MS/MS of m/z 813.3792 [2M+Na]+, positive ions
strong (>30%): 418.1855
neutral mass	395.1957
formula	C21H25N5O3
precursor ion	C42H50N10NaO6+
fragments	418.1855 C21H25N5NaO3+
instrument	Bruker timsTOF Pro 2
collision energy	40 eV
ccs	285.4
